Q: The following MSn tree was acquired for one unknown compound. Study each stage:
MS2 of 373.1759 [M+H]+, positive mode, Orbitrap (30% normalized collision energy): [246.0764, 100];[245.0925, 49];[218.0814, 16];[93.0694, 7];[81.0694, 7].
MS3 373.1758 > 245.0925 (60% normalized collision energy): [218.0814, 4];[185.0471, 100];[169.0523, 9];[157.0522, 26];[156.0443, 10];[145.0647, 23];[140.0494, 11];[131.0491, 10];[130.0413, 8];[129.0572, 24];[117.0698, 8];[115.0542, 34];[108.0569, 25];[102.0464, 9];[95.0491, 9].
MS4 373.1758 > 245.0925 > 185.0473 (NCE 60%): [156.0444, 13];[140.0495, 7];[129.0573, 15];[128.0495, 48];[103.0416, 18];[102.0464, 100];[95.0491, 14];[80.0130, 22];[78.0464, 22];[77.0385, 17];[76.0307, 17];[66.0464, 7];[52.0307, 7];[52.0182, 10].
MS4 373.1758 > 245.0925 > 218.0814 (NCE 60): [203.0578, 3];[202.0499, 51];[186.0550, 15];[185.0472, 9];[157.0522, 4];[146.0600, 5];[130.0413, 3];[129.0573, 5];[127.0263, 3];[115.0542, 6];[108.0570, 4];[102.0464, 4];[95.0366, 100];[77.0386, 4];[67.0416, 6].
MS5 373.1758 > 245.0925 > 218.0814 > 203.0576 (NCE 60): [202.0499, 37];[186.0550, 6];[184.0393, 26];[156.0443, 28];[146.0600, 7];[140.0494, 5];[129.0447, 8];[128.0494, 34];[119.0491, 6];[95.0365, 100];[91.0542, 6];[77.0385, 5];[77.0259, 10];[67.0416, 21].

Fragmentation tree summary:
C20H25N2O5+ -(C7H12O2)-> C13H13N2O3+ -(C2H6NO)-> C11H7NO2+
C20H25N2O5+ -(C7H12O2)-> C13H13N2O3+ -(CHN)-> C12H12NO3+ -(CH3)-> C11H9NO3+
What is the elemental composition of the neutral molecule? C20H24N2O5. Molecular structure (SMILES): COc1cccc(Oc2ccc(C(=O)NC3(CCO)CCOCC3)nc2)c1.
